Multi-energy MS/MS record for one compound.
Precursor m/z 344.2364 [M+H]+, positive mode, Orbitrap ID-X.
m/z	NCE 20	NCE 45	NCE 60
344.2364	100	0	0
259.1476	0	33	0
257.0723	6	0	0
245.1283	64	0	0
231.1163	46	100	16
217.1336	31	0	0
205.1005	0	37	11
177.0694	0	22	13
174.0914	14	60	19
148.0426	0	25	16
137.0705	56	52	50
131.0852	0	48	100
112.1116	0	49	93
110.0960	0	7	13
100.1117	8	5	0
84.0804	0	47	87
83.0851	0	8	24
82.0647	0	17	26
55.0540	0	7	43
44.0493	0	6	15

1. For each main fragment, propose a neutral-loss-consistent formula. 259.1476 C12H23N2O2S+; 231.1163 C10H19N2O2S+; 205.1005 C8H17N2O2S+; 177.0694 C6H13N2O2S+; 148.0426 C5H10NO2S+; 112.1116 C7H14N+; 110.0960 C7H12N+; 84.0804 C5H10N+
2. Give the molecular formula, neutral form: C17H33N3O2S
3. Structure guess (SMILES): CC1CC(C)CN(S(=O)(=O)N2CCC(N3CCCCC3)CC2)C1
